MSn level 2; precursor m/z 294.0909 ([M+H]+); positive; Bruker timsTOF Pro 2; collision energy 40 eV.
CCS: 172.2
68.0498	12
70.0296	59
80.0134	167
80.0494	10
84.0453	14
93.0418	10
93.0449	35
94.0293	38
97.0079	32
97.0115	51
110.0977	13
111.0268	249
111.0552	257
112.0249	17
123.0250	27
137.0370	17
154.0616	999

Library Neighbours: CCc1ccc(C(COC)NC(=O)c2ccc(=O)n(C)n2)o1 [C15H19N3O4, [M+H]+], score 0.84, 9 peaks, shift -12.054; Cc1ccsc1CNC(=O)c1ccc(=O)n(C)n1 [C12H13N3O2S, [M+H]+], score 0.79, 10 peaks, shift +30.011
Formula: C13H15N3O3S
Smiles: Cn1nc(C(=O)NC(CCO)c2cccs2)ccc1=O
